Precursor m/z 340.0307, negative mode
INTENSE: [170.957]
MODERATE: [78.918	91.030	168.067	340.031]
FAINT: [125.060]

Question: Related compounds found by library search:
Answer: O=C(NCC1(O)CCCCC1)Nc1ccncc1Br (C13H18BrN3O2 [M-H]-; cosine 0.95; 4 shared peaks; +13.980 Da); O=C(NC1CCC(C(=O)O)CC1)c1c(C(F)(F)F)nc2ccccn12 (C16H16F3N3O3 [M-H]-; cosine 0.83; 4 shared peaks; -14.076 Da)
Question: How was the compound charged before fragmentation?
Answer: [M-H]-
Question: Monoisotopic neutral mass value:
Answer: 341.0375
Question: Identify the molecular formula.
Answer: C13H16BrN3O3
Question: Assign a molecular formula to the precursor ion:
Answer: C13H15BrN3O3-
Question: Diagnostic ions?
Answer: 78.918 = bromide
Question: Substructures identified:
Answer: carboxylic acid; urea; pyridine; aryl bromide
Question: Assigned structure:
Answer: C1CC(C(=O)O)CCC1NC(=O)Nc1ccncc1Br
Question: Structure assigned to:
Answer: 4-{[(3-bromopyridin-4-yl)carbamoyl]amino}cyclohexane-1-carboxylic acid
Question: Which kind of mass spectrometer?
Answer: Bruker timsTOF Pro 2
Question: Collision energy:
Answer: 20/40/60 eV combined
Question: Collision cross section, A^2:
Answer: 175.2
